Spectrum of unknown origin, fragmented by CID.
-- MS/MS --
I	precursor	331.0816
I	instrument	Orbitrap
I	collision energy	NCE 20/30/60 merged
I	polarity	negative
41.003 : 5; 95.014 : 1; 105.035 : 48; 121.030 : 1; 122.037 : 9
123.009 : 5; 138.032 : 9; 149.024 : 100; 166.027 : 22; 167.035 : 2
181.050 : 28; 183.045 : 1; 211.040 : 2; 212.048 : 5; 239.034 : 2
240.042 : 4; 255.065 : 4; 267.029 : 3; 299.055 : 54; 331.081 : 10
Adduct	[M-H]-
Neutral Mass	332.0896
Precursor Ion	C17H15O7-
Fragments	299.055 C16H11O6-; 149.024 C8H5O3-; 105.035 C7H5O-
Neutral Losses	CH4O (methanol) to 299.055
Formula	C17H16O7
Rdbe	10
Class	Benzenoids > Benzene and substituted derivatives > Benzophenones
Np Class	Polyketides / Aromatic polyketides / Benzophenones
Groups	ester; ketone; phenol; methoxy; benzene ring
Smiles	COC(=O)c1cc(O)cc(OC)c1C(=O)c1c(O)cc(C)cc1O
Name	Sulochrin
